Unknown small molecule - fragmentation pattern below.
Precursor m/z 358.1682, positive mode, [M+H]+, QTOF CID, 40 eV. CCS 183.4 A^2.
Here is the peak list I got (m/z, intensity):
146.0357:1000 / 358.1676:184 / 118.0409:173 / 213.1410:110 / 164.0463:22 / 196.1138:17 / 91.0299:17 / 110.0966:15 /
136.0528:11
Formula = C18H20FN5O2
Smiles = O=C(c1cncc2nc[nH]c12)N1C2CCCC1CN(C(=O)C1(F)CC1)C2
Name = 3-(1-fluorocyclopropanecarbonyl)-9-{1H-imidazo[4,5-c]pyridine-7-carbonyl}-3,9-diazabicyclo[3.3.1]nonane
